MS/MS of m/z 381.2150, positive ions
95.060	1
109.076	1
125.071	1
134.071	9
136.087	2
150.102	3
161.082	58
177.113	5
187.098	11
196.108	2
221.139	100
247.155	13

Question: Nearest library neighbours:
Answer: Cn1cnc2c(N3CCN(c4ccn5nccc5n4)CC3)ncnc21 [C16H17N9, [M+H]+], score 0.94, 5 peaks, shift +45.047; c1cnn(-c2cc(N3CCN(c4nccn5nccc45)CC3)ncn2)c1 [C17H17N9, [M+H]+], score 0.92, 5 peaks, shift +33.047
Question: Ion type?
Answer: [M+H]+
Question: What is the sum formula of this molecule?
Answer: C19H24N8O
Question: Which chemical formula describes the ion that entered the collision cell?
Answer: C19H25N8O+
Question: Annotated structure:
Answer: c1cc(N2CCN(c3nc(C)cc(N4CCOCC4)n3)CC2)nc2ccnn12
Question: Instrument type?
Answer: Orbitrap ID-X
Question: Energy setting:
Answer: NCE 60%
